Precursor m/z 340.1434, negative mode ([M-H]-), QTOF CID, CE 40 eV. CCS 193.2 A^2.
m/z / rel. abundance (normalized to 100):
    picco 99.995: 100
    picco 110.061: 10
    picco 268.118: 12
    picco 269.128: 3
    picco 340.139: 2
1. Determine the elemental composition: C16H24ClN3O3
2. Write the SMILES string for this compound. CCN(CC(=O)O)C1CCN(C(=O)c2cc(Cl)cn2CC)CC1
3. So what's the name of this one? 2-{[1-(4-chloro-1-ethyl-1H-pyrrole-2-carbonyl)piperidin-4-yl](ethyl)amino}acetic acid
